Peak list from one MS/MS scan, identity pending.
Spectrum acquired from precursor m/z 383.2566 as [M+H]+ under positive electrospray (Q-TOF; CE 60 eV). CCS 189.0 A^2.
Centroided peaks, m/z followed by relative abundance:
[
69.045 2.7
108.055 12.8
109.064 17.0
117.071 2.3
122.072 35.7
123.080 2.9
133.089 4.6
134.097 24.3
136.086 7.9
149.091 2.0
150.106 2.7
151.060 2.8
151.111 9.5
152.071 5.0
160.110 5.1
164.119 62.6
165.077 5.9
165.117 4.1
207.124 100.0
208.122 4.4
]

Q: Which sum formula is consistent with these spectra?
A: C21H30N6O
Q: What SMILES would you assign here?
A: CN1CCN(C(=O)NCCc2nnc3n2CCCCC3)C(c2ccccc2)C1
